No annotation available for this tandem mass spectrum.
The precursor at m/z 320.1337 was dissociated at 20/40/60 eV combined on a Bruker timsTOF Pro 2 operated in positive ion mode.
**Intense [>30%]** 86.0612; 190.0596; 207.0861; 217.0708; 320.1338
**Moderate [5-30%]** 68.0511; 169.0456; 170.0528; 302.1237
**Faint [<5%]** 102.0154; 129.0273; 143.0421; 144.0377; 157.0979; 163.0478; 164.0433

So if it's [M+H]+, the molecule itself is 320.1337 - 1.0073 = 319.1264 Da.
Formula: C12H16F3N5O2, +2.6 ppm, RDBE 6 (one of 38 candidates at 10 ppm).
Diagnostic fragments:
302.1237 C12H15F3N5O+, loss of water (H2O)
217.0708 C8H8F3N4+, loss of C4H9NO2
207.0861 C7H10F3N4+, loss of C5H7NO2
190.0596 C7H7F3N3+, loss of C5H10N2O2
170.0528 C7H6F2N3+, loss of C5H11FN2O2
86.0612 C4H8NO+, loss of C8H9F3N4O
68.0511 C4H6N+, loss of C8H11F3N4O2
Substructures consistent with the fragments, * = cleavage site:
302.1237 *C1CNC(C(=O)NCCNc2nccc(C(F)(F)F)n2)C1
207.0861 *NCCNc1nccc(C(F)(F)F)n1
190.0596 *CCNc1nccc(C(F)(F)F)n1
86.0612 *C1CC(O)CN1
ID: n1c(C(F)(F)F)ccnc1NCCNC(=O)C1CC(O)CN1  FORMULA: C12H16F3N5O2
